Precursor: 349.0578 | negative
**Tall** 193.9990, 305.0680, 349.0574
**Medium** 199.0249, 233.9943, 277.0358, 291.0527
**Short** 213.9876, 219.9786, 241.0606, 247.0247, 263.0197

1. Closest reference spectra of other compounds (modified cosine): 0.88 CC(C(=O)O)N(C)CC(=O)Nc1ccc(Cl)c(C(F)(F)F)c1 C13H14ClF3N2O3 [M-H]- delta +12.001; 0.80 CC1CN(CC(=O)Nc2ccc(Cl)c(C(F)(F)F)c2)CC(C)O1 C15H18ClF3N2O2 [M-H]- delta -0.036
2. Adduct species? [M-H]-
3. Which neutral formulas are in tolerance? C14H14ClF3N2O3 (+1.6 ppm), C10H13ClF2N8S (+2.9 ppm), C13H17F2N2O3PS (-4.2 ppm); 132 CHNOPSFCl formulas within 10 ppm
4. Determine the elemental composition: C14H14ClF3N2O3
5. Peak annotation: 305.0680 C13H13ClF3N2O-, 233.9943 C9H4ClF3NO-, 193.9990 C7H4ClF3N-
6. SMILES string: CN(CC(=O)Nc1ccc(Cl)c(C(F)(F)F)c1)C1CCOC1=O
7. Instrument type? Bruker timsTOF Pro 2
8. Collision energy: stepped 20/40/60 eV
9. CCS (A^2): 173.9
